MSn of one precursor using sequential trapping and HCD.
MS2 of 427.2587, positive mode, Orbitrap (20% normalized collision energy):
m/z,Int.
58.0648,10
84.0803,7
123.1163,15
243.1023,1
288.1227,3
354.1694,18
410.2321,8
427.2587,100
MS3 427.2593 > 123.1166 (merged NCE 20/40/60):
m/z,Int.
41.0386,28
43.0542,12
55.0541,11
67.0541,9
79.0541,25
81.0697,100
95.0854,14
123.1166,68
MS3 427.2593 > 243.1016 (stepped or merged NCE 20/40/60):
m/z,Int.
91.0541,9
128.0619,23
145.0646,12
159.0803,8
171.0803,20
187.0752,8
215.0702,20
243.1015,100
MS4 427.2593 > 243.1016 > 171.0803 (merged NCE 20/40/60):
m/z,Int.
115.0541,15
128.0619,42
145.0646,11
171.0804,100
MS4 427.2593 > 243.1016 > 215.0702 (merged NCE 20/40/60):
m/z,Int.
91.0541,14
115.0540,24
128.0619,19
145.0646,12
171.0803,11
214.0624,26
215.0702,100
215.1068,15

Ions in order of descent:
C25H35N2O4+ -(C16H20N2O4)-> C9H15+
C25H35N2O4+ -(C10H20N2O)-> C15H15O3+ -(C3H4O2)-> C12H11O+
C25H35N2O4+ -(C10H20N2O)-> C15H15O3+ -(C2H4)-> C13H11O3+
Precursor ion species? [M+H]+. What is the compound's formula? C25H34N2O4. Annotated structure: Cc1cc(OC(C)C(=O)NC2CC(C)(C)NC(C)(C)C2)c2c3c(c(=O)oc2c1)CCC3.
